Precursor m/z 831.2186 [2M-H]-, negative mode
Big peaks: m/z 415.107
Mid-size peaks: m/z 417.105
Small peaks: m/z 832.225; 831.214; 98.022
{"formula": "C21H21ClN2O5", "fragments": "415.107 C21H20ClN2O5-", "smiles": "COc1ccc(Cl)cc1N1CC(C(=O)NC(Cc2ccccc2)C(=O)O)CC1=O", "instrument": "Bruker timsTOF Pro 2", "collision_energy": "20 eV", "ccs": "272.2"}
